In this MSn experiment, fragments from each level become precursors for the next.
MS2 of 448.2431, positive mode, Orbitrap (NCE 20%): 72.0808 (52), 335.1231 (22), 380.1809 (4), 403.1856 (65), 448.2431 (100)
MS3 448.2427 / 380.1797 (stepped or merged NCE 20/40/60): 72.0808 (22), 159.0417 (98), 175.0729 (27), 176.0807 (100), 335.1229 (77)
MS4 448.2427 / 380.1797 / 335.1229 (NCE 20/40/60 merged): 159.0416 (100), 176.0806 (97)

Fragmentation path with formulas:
C22H29F3N7+, minus C5H8 gives C17H21F3N7+, minus C2H7N gives C15H14F3N6+
Q: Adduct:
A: [M+H]+
Q: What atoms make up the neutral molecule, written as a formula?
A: C22H28F3N7
Q: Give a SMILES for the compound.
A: CC(C1CC1)n1cnc2c(NCc3cccc(C(F)(F)F)c3)nc(NCCN(C)C)nc21
